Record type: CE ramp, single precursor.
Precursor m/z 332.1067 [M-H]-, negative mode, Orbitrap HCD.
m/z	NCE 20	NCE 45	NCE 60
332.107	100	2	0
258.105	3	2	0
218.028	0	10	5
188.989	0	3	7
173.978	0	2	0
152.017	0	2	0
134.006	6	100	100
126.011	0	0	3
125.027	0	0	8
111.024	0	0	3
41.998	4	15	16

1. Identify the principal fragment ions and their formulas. 41.998 CNO-
2. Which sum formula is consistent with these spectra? C16H19N3O3S
3. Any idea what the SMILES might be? COC(=O)N1CCC(CNC(=O)c2ccc3ncsc3c2)CC1
